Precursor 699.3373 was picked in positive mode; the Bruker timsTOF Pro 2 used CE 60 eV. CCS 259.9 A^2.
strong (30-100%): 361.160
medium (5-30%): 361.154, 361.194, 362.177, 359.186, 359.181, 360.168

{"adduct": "[2M+Na]+", "formula": "C19H22N4O2", "precursor_ion": "C38H44N8NaO4+"}
